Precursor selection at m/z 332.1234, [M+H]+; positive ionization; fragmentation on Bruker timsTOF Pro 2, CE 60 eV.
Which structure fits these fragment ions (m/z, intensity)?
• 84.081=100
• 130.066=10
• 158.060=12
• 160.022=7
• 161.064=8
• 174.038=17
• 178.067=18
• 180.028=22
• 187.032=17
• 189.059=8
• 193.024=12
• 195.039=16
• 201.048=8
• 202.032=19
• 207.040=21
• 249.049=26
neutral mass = 331.1155
precursor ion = C17H19FN3OS+
fragments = 249.049 C12H10FN2OS+; 207.040 C10H8FN2S+; 193.024 C9H6FN2S+; 187.032 C10H7N2S+; 84.081 C5H10N+
diagnostic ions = 84.081 = tetrahydropyridinium (piperidine type)
formula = C17H18FN3OS
rdbe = 10
groups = lactam, secondary amine, benzene ring, piperidine, thiazole, aryl fluoride
name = 7-fluoro-6-[2-(piperidin-2-yl)-1,3-thiazol-4-yl]-1,2,3,4-tetrahydroquinolin-2-one
smiles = O=C1CCc2cc(-c3csc(C4CCCCN4)n3)c(F)cc2N1
